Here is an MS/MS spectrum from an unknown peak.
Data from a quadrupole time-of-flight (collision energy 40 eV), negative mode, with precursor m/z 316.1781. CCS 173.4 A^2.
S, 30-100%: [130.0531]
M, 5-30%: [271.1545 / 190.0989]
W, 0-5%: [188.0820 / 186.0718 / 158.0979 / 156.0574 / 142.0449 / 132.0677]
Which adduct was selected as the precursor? [M-H]-
Which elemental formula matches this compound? C16H23N5O2
Please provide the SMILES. CN(CC(N)=O)CC1CN(Cc2ccc3cn[nH]c3c2)CCO1
